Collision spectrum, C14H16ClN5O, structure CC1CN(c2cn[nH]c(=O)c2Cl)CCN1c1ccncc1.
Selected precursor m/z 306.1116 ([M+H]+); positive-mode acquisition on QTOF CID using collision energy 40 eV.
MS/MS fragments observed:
peak 79.041 I=15.3 <C5H5N+>
peak 80.048 I=13.7 <C5H6N+>
peak 93.057 I=71.5
peak 94.052 I=34.5 <C5H6N2+>
peak 94.065 I=10.9
peak 95.061 I=13.7 <C5H7N2+>
peak 107.061 I=37.2 <C6H7N2+>
peak 119.061 I=10.9 <C7H7N2+>
peak 121.077 I=100.0 <C7H9N2+>
peak 228.085 I=10.9
peak 270.135 I=23.4 <C14H16N5O+>
peak 306.115 I=46.6
